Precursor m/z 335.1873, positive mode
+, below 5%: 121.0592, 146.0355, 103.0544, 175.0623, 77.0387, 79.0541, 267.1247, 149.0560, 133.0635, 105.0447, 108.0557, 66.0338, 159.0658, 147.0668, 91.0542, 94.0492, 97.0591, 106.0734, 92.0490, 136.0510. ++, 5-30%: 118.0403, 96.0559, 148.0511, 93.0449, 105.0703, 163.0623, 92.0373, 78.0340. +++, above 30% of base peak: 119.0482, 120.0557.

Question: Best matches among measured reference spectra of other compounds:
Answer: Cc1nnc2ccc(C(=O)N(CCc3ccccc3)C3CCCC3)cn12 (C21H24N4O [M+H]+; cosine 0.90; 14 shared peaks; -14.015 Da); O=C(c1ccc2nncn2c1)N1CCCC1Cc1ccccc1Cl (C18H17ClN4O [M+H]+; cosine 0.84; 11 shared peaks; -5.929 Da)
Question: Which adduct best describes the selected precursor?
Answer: [M+H]+
Question: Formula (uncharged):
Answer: C20H22N4O
Question: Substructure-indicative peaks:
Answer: 77.0387 = phenyl
Question: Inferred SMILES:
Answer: O=C(c1ccc2nncn2c1)N(CCc1ccccc1)C1CCCC1
Question: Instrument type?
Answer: Bruker timsTOF Pro 2
Question: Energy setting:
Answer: 60 eV
Question: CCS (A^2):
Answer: 180.0
